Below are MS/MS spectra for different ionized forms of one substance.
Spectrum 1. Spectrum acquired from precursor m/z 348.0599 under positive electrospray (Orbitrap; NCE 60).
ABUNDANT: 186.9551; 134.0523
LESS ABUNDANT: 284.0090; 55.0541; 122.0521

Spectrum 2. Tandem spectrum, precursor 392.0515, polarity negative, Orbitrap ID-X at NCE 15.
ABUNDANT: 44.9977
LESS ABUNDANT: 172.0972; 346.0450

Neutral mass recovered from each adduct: 347.0526 from 348.0599 as [M+H]+, 347.0533 from 392.0515 as [M+HCOO]-.
FORMULA: C14H19BrFNO3
FRAGMENTS: from the [M+HCOO]- precursor, 346.0450 C14H18BrFNO3-; 172.0972 C8H14NO3-
SMILES: CC(O)(CN1CC(O)CC1CO)c1ccc(Br)cc1F
